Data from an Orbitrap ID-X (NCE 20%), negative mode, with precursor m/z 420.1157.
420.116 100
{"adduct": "[M-H]-", "neutral_mass": "421.1227", "formula": "C20H24ClN3O3S", "smiles": "O=C(c1cc(S(=O)(=O)N2CCCC2Cc2ccccc2Cl)c[nH]1)N1CCCC1"}
